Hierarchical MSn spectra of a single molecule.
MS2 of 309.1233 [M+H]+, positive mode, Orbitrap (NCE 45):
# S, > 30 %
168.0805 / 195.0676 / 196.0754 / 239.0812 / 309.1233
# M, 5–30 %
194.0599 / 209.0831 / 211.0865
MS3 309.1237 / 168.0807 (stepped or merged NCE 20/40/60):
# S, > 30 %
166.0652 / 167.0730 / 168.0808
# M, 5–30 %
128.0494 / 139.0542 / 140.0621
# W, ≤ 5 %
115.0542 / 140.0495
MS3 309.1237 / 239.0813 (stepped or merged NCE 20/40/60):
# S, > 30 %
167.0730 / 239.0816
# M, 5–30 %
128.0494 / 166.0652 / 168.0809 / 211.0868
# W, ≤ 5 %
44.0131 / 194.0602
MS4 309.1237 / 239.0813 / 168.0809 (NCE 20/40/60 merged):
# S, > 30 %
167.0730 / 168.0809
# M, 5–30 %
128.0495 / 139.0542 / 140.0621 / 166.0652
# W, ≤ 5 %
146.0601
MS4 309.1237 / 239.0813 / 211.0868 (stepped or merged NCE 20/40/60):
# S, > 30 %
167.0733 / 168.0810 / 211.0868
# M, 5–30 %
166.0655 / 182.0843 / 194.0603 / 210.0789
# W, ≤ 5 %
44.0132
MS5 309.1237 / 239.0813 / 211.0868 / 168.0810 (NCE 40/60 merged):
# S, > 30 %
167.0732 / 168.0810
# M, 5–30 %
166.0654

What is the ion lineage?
C18H17N2O3+, minus C6H7NO3 gives C12H10N+
C18H17N2O3+, minus C4H6O gives C14H11N2O2+, minus C2HNO2 gives C12H10N+
C18H17N2O3+, minus C4H6O gives C14H11N2O2+, minus CO gives C13H11N2O+, minus CHNO gives C12H10N+
Formula	C18H16N2O3
Smiles	O=C(NC1CCOC1)c1cc(-c2ccco2)nc2ccccc12
